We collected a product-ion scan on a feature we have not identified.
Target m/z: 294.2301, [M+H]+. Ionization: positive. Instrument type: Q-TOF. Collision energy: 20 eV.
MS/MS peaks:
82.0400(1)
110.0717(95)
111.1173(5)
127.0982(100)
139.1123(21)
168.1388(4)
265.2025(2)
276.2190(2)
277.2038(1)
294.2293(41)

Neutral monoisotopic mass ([M+H]+): 294.2301 - 1.0073 = 293.2228 Da
The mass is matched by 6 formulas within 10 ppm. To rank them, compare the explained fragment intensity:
C15H27N5O +4.3 ppm, 100%
C12H28FN5O2 +0.4 ppm, 4%
C13H32N3O2P -1.3 ppm, 3%
C12H31N5OS -7.2 ppm, 2%
C14H31NO5 +8.9 ppm, 2%
Formula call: C15H27N5O | +4.3 ppm | RDBE 5
Can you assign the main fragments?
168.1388 C10H18NO+, loss of C5H10N4
139.1123 C9H15O+, loss of C6H13N5
127.0982 C5H11N4+, loss of C10H17NO
111.1173 C8H15+, loss of C7H13N5O
110.0717 C5H8N3+, loss of C10H20N2O
Here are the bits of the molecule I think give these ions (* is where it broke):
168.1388 *C(=O)C(CN)C1CCCCCC1
139.1123 *C(=O)C(*)C1CCCCCC1
127.0982 *NCc1cnn(CC)n1
111.1173 *C(*)C1CCCCCC1
All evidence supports C15H27N5O with the connectivity CCn1ncc(CNC(=O)C(CN)C2CCCCCC2)n1.
